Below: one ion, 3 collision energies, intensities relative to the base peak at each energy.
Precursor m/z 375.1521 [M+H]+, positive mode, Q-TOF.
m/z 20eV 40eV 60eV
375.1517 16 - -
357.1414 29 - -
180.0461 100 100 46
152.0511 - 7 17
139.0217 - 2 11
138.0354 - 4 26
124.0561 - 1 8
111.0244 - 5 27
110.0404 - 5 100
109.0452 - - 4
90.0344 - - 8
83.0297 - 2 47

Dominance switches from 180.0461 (C9H7FNO2+) to 110.0404 (C6H5FN+) across the collision energy range.
1. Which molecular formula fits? C20H20F2N2O3
2. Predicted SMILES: CC(=O)Nc1ccc(F)c(C(=O)N2CCC(O)(Cc3ccc(F)cc3)C2)c1
